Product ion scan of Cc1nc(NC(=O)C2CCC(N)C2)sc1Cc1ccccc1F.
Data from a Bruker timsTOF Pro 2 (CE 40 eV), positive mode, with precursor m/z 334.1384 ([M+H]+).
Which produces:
ProductMz	relative abundance	Annotation
109.0455	13	C7H6F+
112.0767	5	C6H10NO+
223.0708	100	C11H12FN2S+
